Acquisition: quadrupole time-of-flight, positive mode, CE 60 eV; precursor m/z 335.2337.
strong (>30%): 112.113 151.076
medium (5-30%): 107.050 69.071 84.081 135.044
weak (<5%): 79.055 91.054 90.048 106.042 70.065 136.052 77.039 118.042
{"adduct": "[M+H]+", "formula": "C19H30N2O3", "smiles": "COc1ccc(CCC(=O)N(C)C2CCN(C)C(C)C2)cc1OC", "name": "3-(3,4-dimethoxyphenyl)-N-(1,2-dimethylpiperidin-4-yl)-N-methylpropanamide"}
